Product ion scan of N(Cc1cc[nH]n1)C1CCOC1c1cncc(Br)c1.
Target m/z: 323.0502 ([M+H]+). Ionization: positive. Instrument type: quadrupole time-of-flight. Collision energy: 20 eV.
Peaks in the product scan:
323.0501 100
305.0418 12
293.0383 10
288.0154 6
279.0248 13
243.0137 61
225.9873 45
225.0025 9
213.0030 13
197.9920 7
169.9600 3
136.0874 6
81.0458 12
